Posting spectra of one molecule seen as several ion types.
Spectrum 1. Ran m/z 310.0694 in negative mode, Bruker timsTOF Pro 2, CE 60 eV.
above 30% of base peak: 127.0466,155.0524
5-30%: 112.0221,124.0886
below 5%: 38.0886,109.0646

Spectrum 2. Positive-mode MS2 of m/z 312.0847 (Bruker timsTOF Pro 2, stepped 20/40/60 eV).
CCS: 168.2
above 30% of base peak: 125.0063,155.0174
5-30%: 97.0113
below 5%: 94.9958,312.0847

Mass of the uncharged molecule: 311.0767 from 310.0694 as [M-H]-; 311.0774 from 312.0847 as [M+H]+.
What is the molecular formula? C13H17N3O2S2
Which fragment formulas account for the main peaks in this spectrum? from the [M+H]+ precursor, 155.0174 C7H7O2S+, 125.0063 C6H5OS+, 97.0113 C5H5S+, 94.9958 C5H3S+
Assigned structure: COC(=O)c1csc(CSc2nnc(C(C)(C)C)[nH]2)c1
